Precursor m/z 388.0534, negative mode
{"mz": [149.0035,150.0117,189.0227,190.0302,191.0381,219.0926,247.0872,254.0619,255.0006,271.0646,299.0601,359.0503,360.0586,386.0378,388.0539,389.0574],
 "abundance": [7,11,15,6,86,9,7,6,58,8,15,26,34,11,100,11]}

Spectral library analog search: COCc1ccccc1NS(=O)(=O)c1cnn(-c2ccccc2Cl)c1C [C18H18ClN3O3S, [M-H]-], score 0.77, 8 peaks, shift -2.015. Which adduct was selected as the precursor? [M-H]-. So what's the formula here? C18H16ClN3O3S. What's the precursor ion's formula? C18H15ClN3O3S-. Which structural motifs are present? aniline nitrogen; sulfonamide; benzene ring; pyrazole; aryl chloride. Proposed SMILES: Cc1c(S(=O)(=O)Nc2ccc3c(c2)COC3)cnn1-c1ccccc1Cl. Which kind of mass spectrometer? Bruker timsTOF Pro 2. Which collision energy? 40 eV. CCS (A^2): 191.2.
